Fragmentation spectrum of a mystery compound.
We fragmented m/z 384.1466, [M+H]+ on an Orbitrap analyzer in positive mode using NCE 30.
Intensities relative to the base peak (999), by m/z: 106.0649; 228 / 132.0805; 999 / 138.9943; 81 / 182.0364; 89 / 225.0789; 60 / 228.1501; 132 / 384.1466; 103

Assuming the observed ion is [M+H]+, M is 384.1466 - 1.0073 = 383.1393 Da.
formula_candidates=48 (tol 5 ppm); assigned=C21H22ClN3O2; error=-1.9 ppm; rdbe=12
Interpretation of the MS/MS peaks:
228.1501 C14H18N3+, loss of C7H5ClO2
225.0789 C11H14ClN2O+, loss of C10H9NO
182.0364 C9H9ClNO+, loss of C12H14N2O
138.9943 C7H4ClO+, loss of C14H19N3O
132.0805 C9H10N+, loss of C12H13ClN2O2
106.0649 C7H8N+, loss of C14H15ClN2O2
Pieces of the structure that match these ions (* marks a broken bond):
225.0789 *N1CCN(C(=O)c2cccc(Cl)c2)CC1
138.9943 *C(=O)c1cccc(Cl)c1
106.0649 *Cc1ccccc1N*
We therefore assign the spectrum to O=C1Nc2ccccc2CCC1N1CCN(C(=O)c2cccc(Cl)c2)CC1, a compound of formula C21H22ClN3O2.
